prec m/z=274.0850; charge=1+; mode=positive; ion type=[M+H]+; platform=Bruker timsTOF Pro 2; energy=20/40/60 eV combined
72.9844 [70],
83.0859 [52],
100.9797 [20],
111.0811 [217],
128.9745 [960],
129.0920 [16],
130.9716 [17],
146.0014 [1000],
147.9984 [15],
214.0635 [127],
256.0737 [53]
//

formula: C12H16ClNO4
smiles: CCC(CC)(CC(=O)O)NC(=O)c1ccc(Cl)o1
